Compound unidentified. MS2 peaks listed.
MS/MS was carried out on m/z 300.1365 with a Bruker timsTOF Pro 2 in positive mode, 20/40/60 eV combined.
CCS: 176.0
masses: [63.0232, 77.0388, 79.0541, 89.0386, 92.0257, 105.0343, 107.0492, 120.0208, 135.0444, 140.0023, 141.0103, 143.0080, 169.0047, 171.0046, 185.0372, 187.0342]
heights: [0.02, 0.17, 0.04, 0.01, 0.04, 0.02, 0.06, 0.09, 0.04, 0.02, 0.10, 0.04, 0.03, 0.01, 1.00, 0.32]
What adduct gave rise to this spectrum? [M+H]+
Precursor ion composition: C15H23ClNO3+
Class-specific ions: 107.0492 = hydroxybenzyl, 77.0388 = phenyl
Determine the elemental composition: C15H22ClNO3
IHD? 5
Detected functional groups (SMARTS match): alcohol, methoxy, secondary amine, benzene ring, aryl chloride
What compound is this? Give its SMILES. C1(NCc2cc(Cl)c(OC)c(OC)c2)CCC(O)CC1
